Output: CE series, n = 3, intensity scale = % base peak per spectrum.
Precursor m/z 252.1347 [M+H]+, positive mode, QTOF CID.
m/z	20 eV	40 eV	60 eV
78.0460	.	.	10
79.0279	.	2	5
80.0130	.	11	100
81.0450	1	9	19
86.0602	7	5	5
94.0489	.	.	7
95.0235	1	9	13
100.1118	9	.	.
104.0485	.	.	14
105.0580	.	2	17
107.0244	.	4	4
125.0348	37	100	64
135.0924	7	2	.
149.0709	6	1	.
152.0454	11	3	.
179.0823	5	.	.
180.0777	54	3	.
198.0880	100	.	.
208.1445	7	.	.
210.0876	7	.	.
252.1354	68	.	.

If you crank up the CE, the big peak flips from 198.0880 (C8H12N3O3+) to 80.0130 (C4H2NO+).
Question: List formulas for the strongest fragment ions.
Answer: 198.0880 C8H12N3O3+, 180.0777 C8H10N3O2+, 152.0454 C6H6N3O2+, 125.0348 C5H5N2O2+, 105.0580 C7H7N+, 104.0485 C7H6N+, 95.0235 C4H3N2O+, 81.0450 C4H5N2+
Question: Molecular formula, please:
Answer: C12H17N3O3
Question: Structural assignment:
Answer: CCN(CC1CC1)C(=O)Cn1cc(C(=O)O)cn1
